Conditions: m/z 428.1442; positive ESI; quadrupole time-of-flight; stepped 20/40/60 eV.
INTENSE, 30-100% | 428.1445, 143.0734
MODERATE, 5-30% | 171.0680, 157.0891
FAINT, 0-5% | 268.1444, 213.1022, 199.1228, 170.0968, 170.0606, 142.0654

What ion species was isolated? [M+H]+. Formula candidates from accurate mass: C22H22FN3O3S (+0.8 ppm), C17H29Cl2FN3O2P (+2.5 ppm), C16H24ClF6NO3 (+4.8 ppm), C20H26ClNO7 (-6.7 ppm); 197 CHNOPSFCl formulas within 10 ppm. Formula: C22H22FN3O3S. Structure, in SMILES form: Cc1cc(C(=O)N2CCCN(S(=O)(=O)c3ccc(F)cc3)CC2)c2ccccc2n1. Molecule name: 4-[4-(4-fluorobenzenesulfonyl)-1,4-diazepane-1-carbonyl]-2-methylquinoline.
